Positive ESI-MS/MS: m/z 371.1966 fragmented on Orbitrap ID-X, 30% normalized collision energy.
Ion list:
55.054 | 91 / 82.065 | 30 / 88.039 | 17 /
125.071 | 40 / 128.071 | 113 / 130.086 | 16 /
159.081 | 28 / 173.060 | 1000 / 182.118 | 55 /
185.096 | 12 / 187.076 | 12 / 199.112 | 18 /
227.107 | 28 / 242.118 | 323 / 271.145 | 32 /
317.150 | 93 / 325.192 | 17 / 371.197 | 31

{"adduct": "[M+H]+", "formula": "C21H26N2O4", "groups": "carboxylic acid; amide; tertiary amine; benzene ring; furan", "smiles": "C1CC1CN(CC(=O)O)C1CC(NC(=O)c2coc3cc(C)c(C)cc23)C1"}
